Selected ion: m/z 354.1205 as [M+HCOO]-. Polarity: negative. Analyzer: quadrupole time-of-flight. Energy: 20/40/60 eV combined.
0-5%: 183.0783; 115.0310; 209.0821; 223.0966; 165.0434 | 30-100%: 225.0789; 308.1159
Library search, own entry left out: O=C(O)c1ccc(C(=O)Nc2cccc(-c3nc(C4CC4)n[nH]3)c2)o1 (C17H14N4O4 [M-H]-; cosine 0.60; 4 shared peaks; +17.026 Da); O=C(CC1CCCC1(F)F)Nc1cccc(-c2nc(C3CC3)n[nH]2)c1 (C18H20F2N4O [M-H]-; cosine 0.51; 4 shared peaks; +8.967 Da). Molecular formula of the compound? C16H15N5O2. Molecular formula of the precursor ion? C17H16N5O4-. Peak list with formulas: 308.1159 C16H14N5O2-, 225.0789 C12H9N4O-. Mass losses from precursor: CH2O2 (formic acid from the adduct) to 308.1159. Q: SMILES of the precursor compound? Cc1cc(C(=O)Nc2cccc(-c3nc(C4CC4)n[nH]3)c2)on1.
